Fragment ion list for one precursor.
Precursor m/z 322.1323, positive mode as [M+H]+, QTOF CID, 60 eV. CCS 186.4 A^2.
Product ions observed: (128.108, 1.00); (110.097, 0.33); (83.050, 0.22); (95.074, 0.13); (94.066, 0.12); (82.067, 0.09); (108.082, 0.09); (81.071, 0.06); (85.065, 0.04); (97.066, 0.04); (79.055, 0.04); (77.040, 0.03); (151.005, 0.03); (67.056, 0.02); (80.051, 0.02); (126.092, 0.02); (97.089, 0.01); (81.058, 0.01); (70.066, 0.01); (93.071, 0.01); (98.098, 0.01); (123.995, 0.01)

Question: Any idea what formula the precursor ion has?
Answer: C16H21ClN3O2+
Question: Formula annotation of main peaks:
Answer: 128.108 C7H14NO+, 110.097 C7H12N+, 95.074 C6H9N+, 94.066 C6H8N+, 83.050 C5H7O+
Question: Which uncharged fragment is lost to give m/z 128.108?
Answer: C9H7ClN2O
Question: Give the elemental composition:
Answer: C16H20ClN3O2
Question: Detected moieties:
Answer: amide, alcohol, tertiary amine, nitrile, benzene ring, piperidine, aryl chloride
Question: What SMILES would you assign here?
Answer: C1CC(CO)CCN1CCC(=O)Nc1ccc(C#N)c(Cl)c1
